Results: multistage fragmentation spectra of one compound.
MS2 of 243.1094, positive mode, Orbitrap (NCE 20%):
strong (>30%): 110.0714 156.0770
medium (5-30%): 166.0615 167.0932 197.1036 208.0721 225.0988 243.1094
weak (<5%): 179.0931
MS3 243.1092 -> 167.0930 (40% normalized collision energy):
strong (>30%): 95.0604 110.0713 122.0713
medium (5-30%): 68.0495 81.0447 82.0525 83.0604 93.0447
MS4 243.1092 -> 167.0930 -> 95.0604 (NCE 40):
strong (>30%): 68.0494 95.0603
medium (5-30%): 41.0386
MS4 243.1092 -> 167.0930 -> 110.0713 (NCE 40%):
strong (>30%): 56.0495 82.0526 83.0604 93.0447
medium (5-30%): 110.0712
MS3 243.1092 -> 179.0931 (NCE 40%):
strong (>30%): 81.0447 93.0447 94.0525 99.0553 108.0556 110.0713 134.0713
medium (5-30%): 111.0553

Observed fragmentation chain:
C9H15N4O4+ -(C2H4O3)-> C7H11N4O+ -(C2H4N2O)-> C5H7N2+
C9H15N4O4+ -(C2H4O3)-> C7H11N4O+ -(C2H3NO)-> C5H8N3+
C9H15N4O4+ -(CH4O3)-> C8H11N4O+
Adduct: [M+H]+
Formula: C9H14N4O4
Smiles: NC(CO)C(=O)NC(Cc1cnc[nH]1)C(=O)O
Name: Ser-His
